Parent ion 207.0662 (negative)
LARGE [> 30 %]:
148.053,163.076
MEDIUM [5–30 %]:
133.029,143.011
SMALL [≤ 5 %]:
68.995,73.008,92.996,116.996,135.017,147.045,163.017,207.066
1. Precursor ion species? [M-H]-
2. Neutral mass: 208.0736
3. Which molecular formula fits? C11H12O4
4. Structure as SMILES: COc1cccc2c1OCC(C(=O)O)C2
5. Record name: 8-Methoxy-chroman-3-carboxylic acid
6. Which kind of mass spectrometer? Orbitrap ID-X, MSn scans merged into one pseudo-MS2
7. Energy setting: stepped or merged NCE 15/20/40/60
